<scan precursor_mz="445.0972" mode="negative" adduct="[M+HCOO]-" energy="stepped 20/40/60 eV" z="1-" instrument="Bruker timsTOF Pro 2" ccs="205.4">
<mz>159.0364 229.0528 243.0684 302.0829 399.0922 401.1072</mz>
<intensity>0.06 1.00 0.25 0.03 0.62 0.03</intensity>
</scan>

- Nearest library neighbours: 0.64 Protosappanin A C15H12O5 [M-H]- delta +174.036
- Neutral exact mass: 400.1005
- Formula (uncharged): C19H17FN4O3S
- What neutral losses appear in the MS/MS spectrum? CH2O2 (formic acid from the adduct) to 399.0922
- RDBE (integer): 13
- Translate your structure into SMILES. c1(COCC(O)Cn2cnc3c(cnn3-c3ccc(F)cc3)c2=O)cccs1
